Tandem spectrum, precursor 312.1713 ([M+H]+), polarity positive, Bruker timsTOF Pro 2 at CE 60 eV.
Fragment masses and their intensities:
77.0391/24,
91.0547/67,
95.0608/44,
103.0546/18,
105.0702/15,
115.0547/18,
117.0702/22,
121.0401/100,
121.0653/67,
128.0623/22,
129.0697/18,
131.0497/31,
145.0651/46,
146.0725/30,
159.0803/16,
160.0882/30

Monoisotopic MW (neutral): 311.1634. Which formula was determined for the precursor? C18H22N3O2+. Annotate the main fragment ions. 145.0651 C10H9O+; 121.0653 C8H9O+; 121.0401 C6H5N2O+; 95.0608 C5H7N2+; 91.0547 C7H7+. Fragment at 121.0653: C8H9O+. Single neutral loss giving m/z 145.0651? C8H13N3O. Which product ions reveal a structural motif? 91.0547 = benzyl/tropylium; 77.0391 = phenyl. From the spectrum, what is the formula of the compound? C18H21N3O2. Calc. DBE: 10. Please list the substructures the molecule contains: methoxy, urea, benzene ring, pyridine, pyrrolidine. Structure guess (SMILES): COc1cccc(C2CC(C)CN2C(=O)Nc2ccncc2)c1. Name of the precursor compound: 2-(3-methoxyphenyl)-4-methyl-N-(pyridin-4-yl)pyrrolidine-1-carboxamide.
